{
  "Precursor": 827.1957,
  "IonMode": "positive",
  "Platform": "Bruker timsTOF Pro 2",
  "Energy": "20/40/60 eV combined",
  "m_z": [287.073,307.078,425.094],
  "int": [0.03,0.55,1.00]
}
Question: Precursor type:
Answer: [2M+Na]+
Question: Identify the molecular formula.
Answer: C18H13F3N6O2
Question: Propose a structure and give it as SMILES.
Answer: N#Cc1ccc(C(=O)N2CCC(c3nc(-c4ccccn4)no3)(C(F)(F)F)C2)[nH]1
